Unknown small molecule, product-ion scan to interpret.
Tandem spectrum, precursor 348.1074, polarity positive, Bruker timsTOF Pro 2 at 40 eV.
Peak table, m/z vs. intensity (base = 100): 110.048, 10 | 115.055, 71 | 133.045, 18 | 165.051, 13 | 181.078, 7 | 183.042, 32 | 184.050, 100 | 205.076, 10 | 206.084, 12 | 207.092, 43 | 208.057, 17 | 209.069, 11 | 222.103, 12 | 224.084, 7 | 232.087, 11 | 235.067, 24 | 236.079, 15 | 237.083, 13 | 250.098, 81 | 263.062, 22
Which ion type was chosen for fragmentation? [M+H]+. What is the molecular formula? C16H12F3N5O. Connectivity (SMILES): n1nnn2ccc(C(=O)NC3(C(F)(F)F)CCc4ccccc43)cc12.
